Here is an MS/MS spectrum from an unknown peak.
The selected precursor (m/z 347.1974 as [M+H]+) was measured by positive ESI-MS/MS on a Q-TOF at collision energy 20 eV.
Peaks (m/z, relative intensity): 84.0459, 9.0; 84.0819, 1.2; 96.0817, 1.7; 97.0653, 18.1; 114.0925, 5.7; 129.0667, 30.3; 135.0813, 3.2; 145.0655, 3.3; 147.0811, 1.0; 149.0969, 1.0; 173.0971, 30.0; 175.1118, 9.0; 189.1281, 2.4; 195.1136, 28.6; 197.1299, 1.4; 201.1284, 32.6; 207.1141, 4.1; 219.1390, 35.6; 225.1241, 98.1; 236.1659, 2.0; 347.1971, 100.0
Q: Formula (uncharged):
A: C19H26N2O4
Q: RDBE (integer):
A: 8
Q: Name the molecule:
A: N-{[4-(4-ethoxyphenyl)oxan-4-yl]methyl}-5-oxopyrrolidine-2-carboxamide
Q: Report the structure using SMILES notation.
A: CCOc1ccc(C2(CNC(=O)C3CCC(=O)N3)CCOCC2)cc1
